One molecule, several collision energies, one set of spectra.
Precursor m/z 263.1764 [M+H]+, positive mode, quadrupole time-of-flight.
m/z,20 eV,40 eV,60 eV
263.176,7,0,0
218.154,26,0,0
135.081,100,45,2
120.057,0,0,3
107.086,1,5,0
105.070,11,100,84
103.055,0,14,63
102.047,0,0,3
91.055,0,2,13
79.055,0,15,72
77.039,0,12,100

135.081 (C9H11O+) rules the low-energy spectrum, and 77.039 (C6H5+) rules the high-energy one.
formula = C15H22N2O2
smiles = c1ccc(OC)c(C)c1CNC1(C(N)=O)CCCC1
